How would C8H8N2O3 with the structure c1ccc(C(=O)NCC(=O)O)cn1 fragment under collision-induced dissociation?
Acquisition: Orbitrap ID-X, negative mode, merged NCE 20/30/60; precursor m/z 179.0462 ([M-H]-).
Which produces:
INTERMEDIATE, 5 to 30%: 44.9978, 78.0344, 108.0451, 133.0403
DOMINANT, over 30%: 135.0559, 179.0454
